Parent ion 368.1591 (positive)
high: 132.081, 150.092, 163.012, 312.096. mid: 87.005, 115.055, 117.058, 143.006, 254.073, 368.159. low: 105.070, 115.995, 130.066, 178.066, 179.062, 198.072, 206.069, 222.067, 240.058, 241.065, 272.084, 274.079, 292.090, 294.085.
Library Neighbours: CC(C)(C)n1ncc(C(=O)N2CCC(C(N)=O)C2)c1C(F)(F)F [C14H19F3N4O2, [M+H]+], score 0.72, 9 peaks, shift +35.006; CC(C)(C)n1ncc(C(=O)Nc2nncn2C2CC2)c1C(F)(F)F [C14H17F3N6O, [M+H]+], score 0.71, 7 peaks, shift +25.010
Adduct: [M+H]+
Formula: C18H20F3N3O2
Groups: amide; alcohol; benzene ring; pyrazole; trifluoromethyl
Smiles: CC(C)(C)n1ncc(C(=O)N2CC(CO)c3ccccc32)c1C(F)(F)F
Instrument: Bruker timsTOF Pro 2
Collision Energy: stepped 20/40/60 eV
Ccs: 178.9
